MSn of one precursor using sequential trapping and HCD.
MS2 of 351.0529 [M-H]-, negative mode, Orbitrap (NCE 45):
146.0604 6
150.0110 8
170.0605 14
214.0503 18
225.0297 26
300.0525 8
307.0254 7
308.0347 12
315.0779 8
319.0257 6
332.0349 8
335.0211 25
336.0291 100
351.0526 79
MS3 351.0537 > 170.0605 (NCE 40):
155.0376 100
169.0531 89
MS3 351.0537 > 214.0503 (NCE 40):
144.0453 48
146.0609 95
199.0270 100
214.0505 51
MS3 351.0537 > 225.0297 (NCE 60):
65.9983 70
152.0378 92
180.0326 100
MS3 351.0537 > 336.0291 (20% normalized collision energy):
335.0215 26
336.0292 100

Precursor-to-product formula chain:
C19H12ClN2O3- -(C8H4ClNO2)-> C11H8NO-
C19H12ClN2O3- -(C7H4ClN)-> C12H8NO3-
C19H12ClN2O3- -(C7H7Cl)-> C12H5N2O3-
C19H12ClN2O3- -(CH3)-> C18H9ClN2O3-
formula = C19H13ClN2O3
smiles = Cn1c2c(c3cc(O)ccc31)C(=O)C(Nc1ccc(Cl)cc1)=CC2=O
name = Antifungal agent 1
